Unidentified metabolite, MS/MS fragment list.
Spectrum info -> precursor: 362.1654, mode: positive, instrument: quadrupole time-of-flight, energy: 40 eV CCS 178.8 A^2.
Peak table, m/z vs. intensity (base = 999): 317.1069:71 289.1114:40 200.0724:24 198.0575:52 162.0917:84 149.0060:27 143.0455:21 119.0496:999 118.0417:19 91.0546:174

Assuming [M+H]+, subtracting the adduct gives 362.1654 - 1.0073 = 361.1581 Da for the neutral.
Mass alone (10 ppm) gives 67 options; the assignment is C17H23N5O2S, error +2.4 ppm, RDBE 9.
Fragment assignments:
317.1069 C15H17N4O2S+, loss of dimethylamine or ethylamine (C2H7N)
289.1114 C14H17N4OS+, loss of C3H7NO
162.0917 C10H12NO+, loss of C7H12N4OS
119.0496 C8H7O+, loss of C9H17N5OS
91.0546 C7H7+, loss of C10H17N5O2S; benzyl/tropylium
Rough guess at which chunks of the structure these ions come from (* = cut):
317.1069 *C(=O)c1cccc(CSc2nnc(N3CCOCC3)n2C)c1
289.1114 *c1cccc(CSc2nnc(N3CCOCC3)n2C)c1
162.0917 *Cc1cccc(C(=O)N(C)C)c1
119.0496 *Cc1cccc(C(*)=O)c1
Which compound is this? N,N-dimethyl-3-({[4-methyl-5-(morpholin-4-yl)-4H-1,2,4-triazol-3-yl]sulfanyl}methyl)benzamide, C17H23N5O2S, SMILES CN(C)C(=O)c1cccc(CSc2nnc(N3CCOCC3)n2C)c1.
